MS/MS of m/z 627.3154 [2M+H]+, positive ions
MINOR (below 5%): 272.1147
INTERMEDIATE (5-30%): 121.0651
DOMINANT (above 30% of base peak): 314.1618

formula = C16H19N5O2
fragments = 314.1618 C16H20N5O2+, 121.0651 C8H9O+
smiles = COc1cccc(CNC(=O)Nc2nn(C(C)C)cc2C#N)c1
instrument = Bruker timsTOF Pro 2
collision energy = 20/40/60 eV combined
ccs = 262.0
